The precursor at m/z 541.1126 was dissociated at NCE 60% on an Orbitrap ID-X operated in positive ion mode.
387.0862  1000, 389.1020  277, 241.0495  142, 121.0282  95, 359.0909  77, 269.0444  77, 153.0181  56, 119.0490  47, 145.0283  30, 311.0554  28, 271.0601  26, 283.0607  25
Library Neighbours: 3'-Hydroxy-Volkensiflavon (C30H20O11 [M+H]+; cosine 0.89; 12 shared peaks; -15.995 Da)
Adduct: [M+H]+
Candidate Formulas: C30H20O10 (-0.6 ppm), C15H26F6N2O8S2 (+3.4 ppm), C28H19F3O8 (+3.9 ppm), C37H17ClN2O (+4.4 ppm); 371 CHNOPSFCl formulas within 5 ppm
Formula: C30H20O10
Class: Biflavonoids and polyflavonoids
Smiles: O=C1c2c(O)cc(O)cc2OC(c2ccc(O)cc2)C1c1c(O)cc(O)c2c(=O)cc(-c3ccc(O)cc3)oc12
Name: Volkensiflavone
